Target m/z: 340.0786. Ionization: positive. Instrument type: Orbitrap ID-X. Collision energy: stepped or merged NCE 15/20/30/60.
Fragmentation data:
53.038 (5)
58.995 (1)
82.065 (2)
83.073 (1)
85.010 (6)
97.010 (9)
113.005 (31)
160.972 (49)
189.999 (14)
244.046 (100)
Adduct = [M+H]+
Formula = C14H17N3O3S2
Smiles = S(=O)(=O)(c1ccc(C)s1)N1CCCC(Oc2ncccn2)C1
